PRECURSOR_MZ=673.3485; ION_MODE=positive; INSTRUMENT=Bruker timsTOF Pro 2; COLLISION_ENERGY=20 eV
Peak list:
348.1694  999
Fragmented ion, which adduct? [2M+Na]+. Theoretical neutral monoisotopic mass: 325.1790. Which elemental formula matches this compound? C19H23N3O2. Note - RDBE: 10.
